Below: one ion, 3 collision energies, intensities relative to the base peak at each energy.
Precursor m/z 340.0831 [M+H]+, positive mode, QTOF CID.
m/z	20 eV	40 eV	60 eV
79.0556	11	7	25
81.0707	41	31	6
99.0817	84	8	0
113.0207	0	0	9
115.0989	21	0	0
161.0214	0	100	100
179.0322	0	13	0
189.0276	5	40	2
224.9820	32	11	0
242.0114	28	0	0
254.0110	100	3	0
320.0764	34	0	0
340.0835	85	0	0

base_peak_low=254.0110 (C8H7F3NO3S+); base_peak_high=161.0214 (C7H4F3O+)
Molecular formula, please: C13H16F3NO4S. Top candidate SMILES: O=S(=O)(NCC1CCCOC1)c1cc(O)cc(C(F)(F)F)c1.
